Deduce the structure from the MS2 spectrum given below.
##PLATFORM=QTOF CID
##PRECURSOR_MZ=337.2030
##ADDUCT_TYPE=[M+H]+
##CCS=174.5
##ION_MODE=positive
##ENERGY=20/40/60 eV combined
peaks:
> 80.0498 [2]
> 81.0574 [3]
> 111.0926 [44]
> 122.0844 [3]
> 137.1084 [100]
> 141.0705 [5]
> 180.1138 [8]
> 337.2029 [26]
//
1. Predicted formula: C20H24N4O
2. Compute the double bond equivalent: 11
3. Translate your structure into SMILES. Cc1nn(C)c(C)c1C(C)NC(=O)NCc1ccc2ccccc2c1
